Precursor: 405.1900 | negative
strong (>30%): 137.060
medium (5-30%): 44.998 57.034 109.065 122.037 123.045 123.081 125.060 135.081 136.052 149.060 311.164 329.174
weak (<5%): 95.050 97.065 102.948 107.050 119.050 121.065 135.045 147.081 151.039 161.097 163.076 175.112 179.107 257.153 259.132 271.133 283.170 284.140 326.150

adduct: [M+HCOO]-
formula: C21H28O5
class: Steroids and steroid derivatives / Hydroxysteroids
np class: Terpenoids; Steroids
smiles: CC12CCC(=O)C=C1CCC1C2C(=O)CC2(C)C1CCC2(O)C(=O)CO
name: cortisone
instrument: Orbitrap ID-X
collision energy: NCE 60
